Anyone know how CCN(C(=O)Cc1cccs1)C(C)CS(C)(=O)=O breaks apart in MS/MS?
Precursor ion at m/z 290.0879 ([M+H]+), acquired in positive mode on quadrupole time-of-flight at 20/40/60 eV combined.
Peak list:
mz,intensity
72.081,8
86.097,5
95.016,3
97.011,100
166.090,94
210.095,6
290.088,4
CCS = 159.8
